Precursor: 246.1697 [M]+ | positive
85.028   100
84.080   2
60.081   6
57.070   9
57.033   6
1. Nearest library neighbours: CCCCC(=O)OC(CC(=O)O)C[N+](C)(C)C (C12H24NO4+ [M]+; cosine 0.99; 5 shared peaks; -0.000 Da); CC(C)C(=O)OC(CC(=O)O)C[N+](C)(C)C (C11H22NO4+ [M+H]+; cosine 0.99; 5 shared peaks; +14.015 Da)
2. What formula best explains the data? C12H24NO4+
3. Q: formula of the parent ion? C12H24NO4+
4. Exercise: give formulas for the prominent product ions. 85.028 C4H5O2+; 60.081 C3H10N+; 57.070 C4H9+; 57.033 C3H5O+
5. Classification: Organonitrogen compounds / Quaternary ammonium salts
6. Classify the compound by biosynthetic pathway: Fatty acids; Fatty esters; Fatty acyl carnitines
7. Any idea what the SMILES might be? CC(C)CC(=O)OC(CC(=O)O)C[N+](C)(C)C
8. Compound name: isovaleryl-l-carnitine
9. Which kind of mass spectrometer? Orbitrap ID-X
10. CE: 60% (normalized)
